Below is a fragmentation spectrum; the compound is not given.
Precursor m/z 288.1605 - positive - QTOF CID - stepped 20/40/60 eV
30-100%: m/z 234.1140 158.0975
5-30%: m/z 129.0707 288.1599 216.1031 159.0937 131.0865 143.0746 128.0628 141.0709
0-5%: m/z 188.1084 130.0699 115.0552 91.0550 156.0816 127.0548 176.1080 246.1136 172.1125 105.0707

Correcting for [M+H]+, the parent compound comes out at 288.1605 - 1.0073 = 287.1532 Da.
A 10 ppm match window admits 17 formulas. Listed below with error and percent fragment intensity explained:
C8H23FN5O3P +3.4 ppm, 87%
C17H21NO3 +3.8 ppm, 92%
C7H19F2N7O3 +5.2 ppm, 90%
Taking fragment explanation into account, C17H21NO3 ranks highest (+3.8 ppm; RDBE 8).
Main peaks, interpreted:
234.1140 C13H16NO3+, loss of C4H6
216.1031 C13H14NO2+, loss of C4H8O
158.0975 C11H12N+, loss of C6H10O3
131.0865 C10H11+, loss of C7H11NO3
129.0707 C10H9+, loss of C7H13NO3
Best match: O=C(COCC1CC1)N1CCC2(C1)OCc1ccccc12 [C17H21NO3]
